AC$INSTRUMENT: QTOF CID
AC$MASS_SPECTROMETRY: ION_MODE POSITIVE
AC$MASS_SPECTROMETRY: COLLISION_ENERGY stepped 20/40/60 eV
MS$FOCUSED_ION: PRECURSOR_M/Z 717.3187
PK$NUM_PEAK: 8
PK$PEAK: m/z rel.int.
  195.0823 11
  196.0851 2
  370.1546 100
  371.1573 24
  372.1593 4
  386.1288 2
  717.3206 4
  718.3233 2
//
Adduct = [2M+Na]+
Neutral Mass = 347.1645
Formula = C18H22FN3O3
